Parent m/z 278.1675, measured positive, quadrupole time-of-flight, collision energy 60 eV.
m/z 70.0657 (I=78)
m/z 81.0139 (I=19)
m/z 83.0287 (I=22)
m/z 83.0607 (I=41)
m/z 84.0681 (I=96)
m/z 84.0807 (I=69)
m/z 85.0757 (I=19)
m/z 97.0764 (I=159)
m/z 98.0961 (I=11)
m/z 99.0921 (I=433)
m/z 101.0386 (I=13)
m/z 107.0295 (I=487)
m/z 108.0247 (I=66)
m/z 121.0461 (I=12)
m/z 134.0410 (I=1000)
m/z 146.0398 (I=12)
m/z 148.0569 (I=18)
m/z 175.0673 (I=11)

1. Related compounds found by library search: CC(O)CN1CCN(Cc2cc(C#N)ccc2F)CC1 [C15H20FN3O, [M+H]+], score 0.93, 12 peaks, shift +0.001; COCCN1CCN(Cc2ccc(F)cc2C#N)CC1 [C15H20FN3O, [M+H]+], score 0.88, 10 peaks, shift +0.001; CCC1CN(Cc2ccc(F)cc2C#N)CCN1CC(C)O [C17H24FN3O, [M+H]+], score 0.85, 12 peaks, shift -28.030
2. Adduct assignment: [M+H]+
3. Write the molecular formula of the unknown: C15H20FN3O
4. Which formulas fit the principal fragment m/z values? 134.0410 C8H5FN+, 107.0295 C7H4F+, 99.0921 C5H11N2+, 97.0764 C5H9N2+, 84.0807 C5H10N+, 84.0681 C4H8N2+, 83.0607 C4H7N2+, 70.0657 C4H8N+
5. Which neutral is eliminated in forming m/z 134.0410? C7H16N2O
6. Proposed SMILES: CC(O)CN1CCN(Cc2ccc(F)cc2C#N)CC1
